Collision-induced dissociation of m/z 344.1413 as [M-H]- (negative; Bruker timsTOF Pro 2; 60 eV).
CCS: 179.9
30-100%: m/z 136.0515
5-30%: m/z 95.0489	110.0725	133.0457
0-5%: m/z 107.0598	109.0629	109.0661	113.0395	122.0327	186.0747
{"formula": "C18H20FN3O3", "groups": "carboxylic acid, amide, benzene ring, pyrazole, aryl fluoride", "smiles": "Cc1nn(CCC(=O)O)c(C)c1NC(=O)C1CCc2cc(F)ccc21"}
